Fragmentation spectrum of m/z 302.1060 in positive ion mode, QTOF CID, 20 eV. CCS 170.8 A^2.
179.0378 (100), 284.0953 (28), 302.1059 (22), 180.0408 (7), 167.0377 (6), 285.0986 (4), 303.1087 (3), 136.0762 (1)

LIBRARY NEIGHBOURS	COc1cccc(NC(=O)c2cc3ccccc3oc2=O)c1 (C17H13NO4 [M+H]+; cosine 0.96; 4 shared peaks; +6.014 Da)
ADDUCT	[M+H]+
CANDIDATE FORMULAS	C11H13F2N5O3 (+0.3 ppm), C16H16ClN3O (+1.8 ppm), C14H15N5OS (-3.3 ppm); 38 CHNOPSFCl formulas within 10 ppm
FORMULA	C16H16ClN3O
PRECURSOR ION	C16H17ClN3O+
FRAGMENTS	284.0953 C16H15ClN3+, 179.0378 C9H8ClN2+, 167.0377 C8H8ClN2+
GROUPS	alcohol, aniline nitrogen, benzene ring, imidazole, aryl chloride
SMILES	Cn1c(CNc2cccc(CO)c2)nc2cc(Cl)ccc21
NAME	(3-{[(5-chloro-1-methyl-1H-1,3-benzodiazol-2-yl)methyl]amino}phenyl)methanol
